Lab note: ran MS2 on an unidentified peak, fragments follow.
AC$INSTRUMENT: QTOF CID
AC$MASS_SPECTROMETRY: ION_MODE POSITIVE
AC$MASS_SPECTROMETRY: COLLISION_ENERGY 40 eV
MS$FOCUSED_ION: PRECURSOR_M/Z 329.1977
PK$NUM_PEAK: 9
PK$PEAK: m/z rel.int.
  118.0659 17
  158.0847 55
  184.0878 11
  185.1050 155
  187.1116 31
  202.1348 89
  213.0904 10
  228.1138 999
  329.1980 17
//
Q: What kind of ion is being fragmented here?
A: [M+H]+
Q: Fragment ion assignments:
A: 228.1138 C13H14N3O+; 202.1348 C12H16N3+; 158.0847 C10H10N2+
Q: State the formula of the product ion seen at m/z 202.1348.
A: C12H16N3+
Q: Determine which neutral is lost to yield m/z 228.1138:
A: C5H11NO
Q: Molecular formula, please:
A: C18H24N4O2
Q: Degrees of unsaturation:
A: 9
Q: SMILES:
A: Cc1nccn1-c1ccc(C(C)NC(=O)NCC(O)C2CC2)cc1
